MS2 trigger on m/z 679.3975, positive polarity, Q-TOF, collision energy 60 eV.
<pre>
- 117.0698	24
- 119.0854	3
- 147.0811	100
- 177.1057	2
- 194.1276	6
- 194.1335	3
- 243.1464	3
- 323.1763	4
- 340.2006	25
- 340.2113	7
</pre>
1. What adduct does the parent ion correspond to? [2M+H]+
2. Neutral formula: C20H25N3O2
3. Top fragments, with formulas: 147.0811 C10H11O+
4. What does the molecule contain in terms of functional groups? lactam, benzene ring, pyrazole
5. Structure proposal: Cc1nn(Cc2cccc3c2CCOC3)c(C)c1C1CCCC(=O)N1
